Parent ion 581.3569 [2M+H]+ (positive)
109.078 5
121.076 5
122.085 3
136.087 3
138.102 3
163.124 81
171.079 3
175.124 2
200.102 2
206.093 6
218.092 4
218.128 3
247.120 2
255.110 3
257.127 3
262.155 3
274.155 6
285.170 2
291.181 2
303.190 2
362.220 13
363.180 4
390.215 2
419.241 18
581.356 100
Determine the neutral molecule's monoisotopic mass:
290.1743
What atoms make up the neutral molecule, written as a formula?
C15H22N4O2
Note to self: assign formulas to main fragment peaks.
274.155 C15H20N3O2+; 206.093 C10H12N3O2+; 163.124 C10H15N2+; 122.085 C7H10N2+; 121.076 C7H9N2+; 109.078 C6H9N2+
Calc. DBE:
7
Assigned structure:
CC1(C)CN(C(=O)C2(O)CNC2)C1c1nccn1C1CC1
Instrument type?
Bruker timsTOF Pro 2
CE:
20/40/60 eV combined
Collision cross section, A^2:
234.3
